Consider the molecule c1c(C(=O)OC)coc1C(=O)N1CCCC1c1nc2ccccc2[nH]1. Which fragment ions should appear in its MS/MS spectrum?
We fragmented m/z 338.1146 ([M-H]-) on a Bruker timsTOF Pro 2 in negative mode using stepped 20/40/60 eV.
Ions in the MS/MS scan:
peak_mz  rel. int.  assignment
119.052  4
130.054  3  C8H6N2-
142.045  4
157.078  33  C10H9N2-
167.060  7
186.099  5
186.104  11  C11H12N3-
250.061  7  C14H8N3O2-
278.093  7  C16H12N3O2-
338.114  100  C18H16N3O4-
